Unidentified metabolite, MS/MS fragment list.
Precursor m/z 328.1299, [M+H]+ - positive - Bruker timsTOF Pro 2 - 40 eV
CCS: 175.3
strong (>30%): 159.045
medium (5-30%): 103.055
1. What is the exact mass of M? 327.1219
2. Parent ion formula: C17H18N3O4+
3. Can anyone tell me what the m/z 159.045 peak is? C10H7O2+
4. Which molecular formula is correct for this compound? C17H17N3O4
5. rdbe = 11
6. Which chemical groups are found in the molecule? amide; alcohol; benzene ring; pyrrolidine; furan
7. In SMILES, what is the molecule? C1(c2nc(C)no2)CC(O)CN1C(=O)c1oc2ccccc2c1C
